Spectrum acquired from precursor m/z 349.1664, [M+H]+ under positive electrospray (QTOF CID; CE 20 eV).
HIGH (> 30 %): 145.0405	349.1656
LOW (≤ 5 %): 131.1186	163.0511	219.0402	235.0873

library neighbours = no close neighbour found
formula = C20H20N4O2
precursor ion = C20H21N4O2+
fragments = 145.0405 C8H5N2O+
smiles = CN(C(=O)c1cccc2cn[nH]c12)C1CCN(Cc2ccccc2)C1=O
